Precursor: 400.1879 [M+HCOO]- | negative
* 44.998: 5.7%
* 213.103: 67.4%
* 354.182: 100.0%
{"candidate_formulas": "C20H25N3O3 (+0.3 ppm), C15H28F3N3OS (-2.3 ppm), C14H31Cl2N5O (-2.4 ppm), C15H26ClN7O (+2.7 ppm), C15H34ClN3S2 (+4.0 ppm); 22 CHNOPSFCl formulas within 5 ppm", "formula": "C20H25N3O3", "smiles": "c1cc(C)c(C)c(Oc2ccc(NC(=O)NC3(C)CCOCC3)cn2)c1", "instrument": "Orbitrap ID-X", "collision_energy": "20% (normalized)"}
